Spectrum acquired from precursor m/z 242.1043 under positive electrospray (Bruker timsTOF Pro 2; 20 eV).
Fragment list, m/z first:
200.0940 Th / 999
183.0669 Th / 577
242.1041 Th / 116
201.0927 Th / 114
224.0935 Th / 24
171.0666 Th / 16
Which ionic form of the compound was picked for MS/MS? [M+H]+. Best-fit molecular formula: C12H11N5O. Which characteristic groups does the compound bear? amide; benzene ring; pyrimidine. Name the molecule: N-({[1,2,4]triazolo[1,5-c]quinazolin-2-yl}methyl)acetamide. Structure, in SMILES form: c1cccc2ncn3nc(CNC(C)=O)nc3c12.
